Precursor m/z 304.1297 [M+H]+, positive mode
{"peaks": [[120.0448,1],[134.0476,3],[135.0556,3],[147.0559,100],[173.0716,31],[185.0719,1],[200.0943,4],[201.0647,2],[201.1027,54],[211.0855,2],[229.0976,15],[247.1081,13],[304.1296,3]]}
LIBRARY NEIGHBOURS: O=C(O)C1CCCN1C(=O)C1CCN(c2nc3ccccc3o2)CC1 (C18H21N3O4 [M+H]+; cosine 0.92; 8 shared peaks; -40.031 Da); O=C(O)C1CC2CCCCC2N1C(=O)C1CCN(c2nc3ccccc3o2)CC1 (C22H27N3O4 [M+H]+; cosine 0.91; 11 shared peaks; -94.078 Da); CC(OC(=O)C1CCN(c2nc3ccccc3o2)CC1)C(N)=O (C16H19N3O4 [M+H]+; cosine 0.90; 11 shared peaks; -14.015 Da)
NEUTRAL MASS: 303.1219
CANDIDATE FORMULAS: C15H23ClFNS (+0.2 ppm), C15H17N3O4 (+1.7 ppm), C12H24ClF2NOS (-3.6 ppm), C8H22FN5O2S2 (+8.3 ppm), C15H18ClN5 (-8.7 ppm); 37 CHNOPSFCl formulas within 10 ppm
FORMULA: C15H17N3O4
FRAGMENTS: 247.1081 C13H15N2O3+; 229.0976 C13H13N2O2+; 201.1027 C12H13N2O+; 173.0716 C10H9N2O+; 147.0559 C8H7N2O+
SMILES: c1(N2CCC(C(=O)OCC(N)=O)CC2)nc2ccccc2o1
INSTRUMENT: Bruker timsTOF Pro 2
COLLISION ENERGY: 40 eV
CCS: 161.4
